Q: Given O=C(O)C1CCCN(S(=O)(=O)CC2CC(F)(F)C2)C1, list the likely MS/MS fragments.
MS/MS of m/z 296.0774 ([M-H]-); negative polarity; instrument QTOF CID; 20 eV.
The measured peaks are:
128.0714 | 18 [C6H10NO2-]; 147.0359 | 2 [C5H9NO2S-]; 212.0751 | 3 [C10H14NO2S-]; 232.0818 | 17 [C10H15FNO2S-]; 252.0879 | 100 [C10H16F2NO2S-]; 296.0780 | 80 [C11H16F2NO4S-]
